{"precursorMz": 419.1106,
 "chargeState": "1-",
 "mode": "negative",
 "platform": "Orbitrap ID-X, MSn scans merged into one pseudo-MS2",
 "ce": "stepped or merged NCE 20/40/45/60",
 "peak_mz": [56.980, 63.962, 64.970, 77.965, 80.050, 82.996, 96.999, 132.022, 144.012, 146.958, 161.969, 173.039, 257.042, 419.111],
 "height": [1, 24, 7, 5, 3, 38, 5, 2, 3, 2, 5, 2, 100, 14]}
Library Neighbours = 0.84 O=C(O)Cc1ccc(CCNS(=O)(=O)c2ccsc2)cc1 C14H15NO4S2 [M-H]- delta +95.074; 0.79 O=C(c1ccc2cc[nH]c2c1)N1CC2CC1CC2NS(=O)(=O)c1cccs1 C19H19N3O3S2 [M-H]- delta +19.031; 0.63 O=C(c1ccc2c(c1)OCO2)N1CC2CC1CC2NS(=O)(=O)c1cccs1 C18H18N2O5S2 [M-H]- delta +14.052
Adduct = [M-H]-
Candidate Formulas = C20H24N2O4S2 (+0.3 ppm), C20H16N6O5 (-0.8 ppm), C20H28Cl2FO2P (-2.2 ppm); 117 CHNOPSFCl formulas within 5 ppm
Formula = C20H24N2O4S2
Fragments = 257.042 C10H13N2O2S2-, 82.996 C4H3S-, 77.965 NO2S-, 64.970 HO2S-, 63.962 O2S-
Smiles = CCOc1ccc(CC(=O)N2CC3CC2CC3NS(=O)(=O)c2cccs2)cc1
